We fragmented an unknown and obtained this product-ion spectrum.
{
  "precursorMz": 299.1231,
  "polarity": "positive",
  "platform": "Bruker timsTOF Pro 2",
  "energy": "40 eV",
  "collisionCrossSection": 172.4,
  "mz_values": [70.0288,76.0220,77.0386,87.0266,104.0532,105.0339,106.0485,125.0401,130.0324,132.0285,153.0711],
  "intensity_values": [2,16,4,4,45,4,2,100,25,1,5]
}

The [M+H]+ assignment implies a neutral mass of 299.1231 - 1.0073 = 298.1158 Da.
Elemental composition C14H19FN2O2S (+2.3 ppm, RDBE 6), picked from 36 formulas within 10 ppm.
Can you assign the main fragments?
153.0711 C9H10FO+, loss of C5H10N2OS
130.0324 C5H8NOS+, loss of C9H12FNO
125.0401 C7H6FO+, loss of C7H14N2OS
104.0532 C4H10NS+, loss of C10H10FNO2
87.0266 C4H7S+, loss of C10H13FN2O2
77.0386 C6H5+, loss of C8H15FN2O2S; phenyl
76.0220 C2H6NS+, loss of C12H14FNO2
Fragment-to-structure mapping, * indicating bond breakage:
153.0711 *Cc1ccc(OCC)c(F)c1
130.0324 *C(=O)N1CCSCC1
104.0532 *N1CCSCC1
87.0266 *CCSCC*
The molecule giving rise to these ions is CCOc1ccc(CNC(=O)N2CCSCC2)cc1F (C14H19FN2O2S).
